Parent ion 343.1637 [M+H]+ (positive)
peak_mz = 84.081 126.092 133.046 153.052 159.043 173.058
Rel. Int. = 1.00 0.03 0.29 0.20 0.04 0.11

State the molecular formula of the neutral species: C17H21F3N2O2
Diagnostic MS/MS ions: 84.081 = tetrahydropyridinium (piperidine type)
From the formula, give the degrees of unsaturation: 7
Putative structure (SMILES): NC(=O)CC1CCCCN1C(=O)CCc1ccc(C(F)(F)F)cc1
Instrument: Bruker timsTOF Pro 2
Collision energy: 60 eV
Collision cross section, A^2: 171.1
